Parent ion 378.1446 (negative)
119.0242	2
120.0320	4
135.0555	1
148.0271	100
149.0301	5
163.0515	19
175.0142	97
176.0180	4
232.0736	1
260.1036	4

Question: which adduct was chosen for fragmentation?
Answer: [M-H]-
Question: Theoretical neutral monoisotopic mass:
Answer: 379.1532
Question: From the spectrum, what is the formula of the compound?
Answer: C21H21N3O4
Question: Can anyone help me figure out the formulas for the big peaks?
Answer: 260.1036 C13H14N3O3-; 175.0142 C8H3N2O3-; 163.0515 C8H7N2O2-; 148.0271 C7H4N2O2-
Question: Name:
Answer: N-(3-methyl-2-oxo-2,3-dihydro-1,3-benzoxazol-6-yl)-1-(2-phenylacetyl)pyrrolidine-2-carboxamide
Question: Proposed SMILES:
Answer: Cn1c(=O)oc2cc(NC(=O)C3CCCN3C(=O)Cc3ccccc3)ccc21
Question: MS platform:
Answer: Bruker timsTOF Pro 2
Question: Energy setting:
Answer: 60 eV
Question: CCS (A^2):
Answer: 197.1
